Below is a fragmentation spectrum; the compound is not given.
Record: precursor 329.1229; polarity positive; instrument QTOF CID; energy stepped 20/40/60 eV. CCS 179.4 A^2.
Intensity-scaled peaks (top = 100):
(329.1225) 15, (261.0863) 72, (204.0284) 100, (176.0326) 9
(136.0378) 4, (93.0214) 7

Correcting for [M+H]+, the parent compound comes out at 329.1229 - 1.0073 = 328.1156 Da.
Elemental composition C14H15F3N4O2 (+2.8 ppm, RDBE 8), picked from 59 formulas within 10 ppm.
Annotated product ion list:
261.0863 C11H12F3N2O2+, loss of C3H4N2
204.0284 C8H5F3NO2+, loss of C6H11N3
176.0326 C7H5F3NO+, loss of C7H11N3O
Formula C14H15F3N4O2 - structure O=C(NCCCn1ccnc1)c1ccc(OCC(F)(F)F)nc1.
